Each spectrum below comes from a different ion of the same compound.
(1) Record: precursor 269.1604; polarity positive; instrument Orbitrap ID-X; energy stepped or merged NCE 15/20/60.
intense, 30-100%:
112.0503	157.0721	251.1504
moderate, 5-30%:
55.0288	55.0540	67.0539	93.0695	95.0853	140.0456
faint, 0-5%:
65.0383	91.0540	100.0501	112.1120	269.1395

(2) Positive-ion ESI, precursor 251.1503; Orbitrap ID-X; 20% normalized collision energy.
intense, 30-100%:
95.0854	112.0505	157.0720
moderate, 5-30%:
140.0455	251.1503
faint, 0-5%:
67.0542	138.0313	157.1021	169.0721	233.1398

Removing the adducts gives 268.1531 from 269.1604 as [M+H]+, 268.1536 from 251.1503 as [M+H-H2O]+.
FORMULA	C12H20N4O3
FRAGMENTS	from the [M+H-H2O]+ precursor, 157.0720 C5H9N4O2+, 140.0455 C5H6N3O2+, 112.0505 C4H6N3O+, 95.0854 C7H11+
SMILES	c1nn(CC(=O)NCC2(O)CCCCC2)c(=O)n1C
